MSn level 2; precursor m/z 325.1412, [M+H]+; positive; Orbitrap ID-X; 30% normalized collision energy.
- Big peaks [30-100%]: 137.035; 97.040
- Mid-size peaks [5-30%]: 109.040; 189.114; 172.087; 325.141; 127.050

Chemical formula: C16H16N6O2
Precursor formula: C16H17N6O2+
Neutral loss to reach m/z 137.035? C10H12N4
SMILES: Cn1nccc1-c1cncc(CNC(=O)Cn2ncccc2=O)c1
